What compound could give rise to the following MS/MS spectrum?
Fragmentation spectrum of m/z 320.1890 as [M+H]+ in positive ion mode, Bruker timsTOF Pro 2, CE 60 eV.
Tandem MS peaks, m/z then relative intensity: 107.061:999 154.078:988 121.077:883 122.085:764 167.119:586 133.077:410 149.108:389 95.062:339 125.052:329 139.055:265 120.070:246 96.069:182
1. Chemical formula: C16H22FN5O
2. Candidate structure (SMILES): CCc1ncnc(NCC2CCCOC2c2nccn2C)c1F
